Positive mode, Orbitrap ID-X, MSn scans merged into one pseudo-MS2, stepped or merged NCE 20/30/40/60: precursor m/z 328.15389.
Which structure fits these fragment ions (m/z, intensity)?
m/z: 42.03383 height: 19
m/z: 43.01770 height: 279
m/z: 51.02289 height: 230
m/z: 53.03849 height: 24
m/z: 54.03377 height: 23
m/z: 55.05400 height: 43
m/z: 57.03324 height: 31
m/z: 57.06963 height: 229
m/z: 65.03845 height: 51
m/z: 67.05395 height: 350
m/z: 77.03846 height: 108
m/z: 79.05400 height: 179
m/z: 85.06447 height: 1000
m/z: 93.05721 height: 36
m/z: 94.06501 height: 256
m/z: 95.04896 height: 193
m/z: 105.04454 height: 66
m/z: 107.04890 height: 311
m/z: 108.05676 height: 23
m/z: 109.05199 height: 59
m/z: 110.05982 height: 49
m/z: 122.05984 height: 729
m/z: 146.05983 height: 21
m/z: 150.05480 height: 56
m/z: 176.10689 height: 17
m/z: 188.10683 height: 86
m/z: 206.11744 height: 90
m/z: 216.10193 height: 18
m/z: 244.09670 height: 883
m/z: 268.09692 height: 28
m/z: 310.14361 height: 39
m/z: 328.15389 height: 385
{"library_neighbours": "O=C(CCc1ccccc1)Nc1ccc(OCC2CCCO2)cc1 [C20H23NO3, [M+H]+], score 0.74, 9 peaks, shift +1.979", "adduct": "[M+H]+", "neutral_mass": "327.1471", "formula": "C19H21NO4", "precursor_ion": "C19H22NO4+", "fragments": "244.09670 C14H14NO3+; 122.05984 C7H8NO+; 107.04890 C7H7O+; 94.06501 C6H8N+; 85.06447 C5H9O+; 67.05395 C5H7+; 51.02289 C4H3+; 43.01770 C2H3O+", "diagnostic_ions": "77.03846 = phenyl; 57.06963 = butyl cation", "smiles": "O=C(COc1ccccc1)Nc1cccc(OCC2CCCO2)c1"}
